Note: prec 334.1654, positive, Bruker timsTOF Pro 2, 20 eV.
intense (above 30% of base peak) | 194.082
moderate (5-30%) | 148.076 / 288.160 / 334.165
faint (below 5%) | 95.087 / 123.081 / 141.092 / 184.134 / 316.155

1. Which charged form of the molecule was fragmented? [M+H]+
2. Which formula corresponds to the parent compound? C18H23NO5
3. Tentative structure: C(=O)(O)C1c2ccccc2OCCN1C(=O)CCC1CCOCC1
